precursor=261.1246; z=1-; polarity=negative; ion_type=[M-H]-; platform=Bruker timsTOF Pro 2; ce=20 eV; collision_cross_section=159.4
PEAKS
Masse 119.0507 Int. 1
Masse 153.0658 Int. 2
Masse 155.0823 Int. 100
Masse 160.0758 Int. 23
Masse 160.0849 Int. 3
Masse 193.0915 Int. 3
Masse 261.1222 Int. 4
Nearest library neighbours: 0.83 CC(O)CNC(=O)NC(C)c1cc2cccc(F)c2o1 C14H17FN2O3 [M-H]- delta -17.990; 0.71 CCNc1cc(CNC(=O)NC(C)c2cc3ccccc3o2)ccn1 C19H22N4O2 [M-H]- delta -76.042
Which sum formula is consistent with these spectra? C14H18N2O3
Ion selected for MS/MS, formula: C14H17N2O3-
Which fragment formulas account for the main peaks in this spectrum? 160.0758 C10H10NO-
Enter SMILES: CC(CO)NC(=O)NC(C)c1cc2ccccc2o1
